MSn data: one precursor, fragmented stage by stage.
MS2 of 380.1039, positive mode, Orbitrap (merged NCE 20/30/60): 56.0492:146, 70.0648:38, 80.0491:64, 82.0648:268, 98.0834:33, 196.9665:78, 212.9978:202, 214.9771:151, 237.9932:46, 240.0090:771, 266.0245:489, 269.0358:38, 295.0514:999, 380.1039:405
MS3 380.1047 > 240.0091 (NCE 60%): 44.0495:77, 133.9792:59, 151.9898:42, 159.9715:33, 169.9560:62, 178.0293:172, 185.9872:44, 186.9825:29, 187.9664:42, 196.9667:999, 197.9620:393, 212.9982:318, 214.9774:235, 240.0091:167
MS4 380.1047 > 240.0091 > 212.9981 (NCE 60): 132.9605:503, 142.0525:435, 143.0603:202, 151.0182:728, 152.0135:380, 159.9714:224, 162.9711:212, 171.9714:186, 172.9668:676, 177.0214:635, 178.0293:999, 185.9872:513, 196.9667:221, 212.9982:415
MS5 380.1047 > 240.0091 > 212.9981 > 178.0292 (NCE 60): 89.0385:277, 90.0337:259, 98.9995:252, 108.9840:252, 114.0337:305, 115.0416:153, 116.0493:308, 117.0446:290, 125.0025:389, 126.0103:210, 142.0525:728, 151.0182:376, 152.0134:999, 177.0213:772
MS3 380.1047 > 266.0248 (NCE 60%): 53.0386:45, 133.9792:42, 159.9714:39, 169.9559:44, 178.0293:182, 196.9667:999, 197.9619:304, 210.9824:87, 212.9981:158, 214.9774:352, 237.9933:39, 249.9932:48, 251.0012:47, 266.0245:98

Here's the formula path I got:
C17H20Cl2N5O+ -(C7H12N2O)-> C10H8Cl2N3+ -(CHN)-> C9H7Cl2N2+ -(Cl)-> C9H7ClN2+
C17H20Cl2N5O+ -(C5H10N2O)-> C12H10Cl2N3+
The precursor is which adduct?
[M+H]+
Molecular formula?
C17H19Cl2N5O
Candidate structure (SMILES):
O=C(CN1CCN(c2cnc3cc(Cl)c(Cl)cc3n2)CC1)NC1CC1
